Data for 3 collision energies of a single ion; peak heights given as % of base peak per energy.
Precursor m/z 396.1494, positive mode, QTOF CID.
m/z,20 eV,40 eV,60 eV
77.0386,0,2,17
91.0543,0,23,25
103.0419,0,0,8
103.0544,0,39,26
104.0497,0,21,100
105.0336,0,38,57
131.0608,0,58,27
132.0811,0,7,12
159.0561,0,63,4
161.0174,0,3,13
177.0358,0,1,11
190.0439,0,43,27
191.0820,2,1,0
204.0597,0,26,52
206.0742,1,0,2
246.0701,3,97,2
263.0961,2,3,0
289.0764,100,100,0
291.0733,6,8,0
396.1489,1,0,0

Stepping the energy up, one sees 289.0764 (C13H13N4O2S+) lose its lead to 104.0497 (C7H6N+).
adduct: [M+H]+
fragments: 289.0764 C13H13N4O2S+; 246.0701 C12H12N3OS+; 204.0597 C10H10N3S+; 190.0439 C9H8N3S+; 161.0174 C8H5N2S+; 159.0561 C9H7N2O+; 131.0608 C8H7N2+; 104.0497 C7H6N+
formula: C20H21N5O2S
smiles: CCn1c(SCC(=O)NC(=O)NCc2ccccc2)nnc1-c1ccccc1
